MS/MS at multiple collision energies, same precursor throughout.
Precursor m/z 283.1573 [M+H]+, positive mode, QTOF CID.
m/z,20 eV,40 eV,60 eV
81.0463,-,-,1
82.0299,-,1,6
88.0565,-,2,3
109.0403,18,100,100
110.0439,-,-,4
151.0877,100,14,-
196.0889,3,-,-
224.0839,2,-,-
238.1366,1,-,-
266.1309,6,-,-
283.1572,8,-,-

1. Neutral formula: C13H19FN4O2
2. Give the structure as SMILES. Cc1c(C(=O)N2CC(F)CC2C(N)=O)cnn1C(C)C
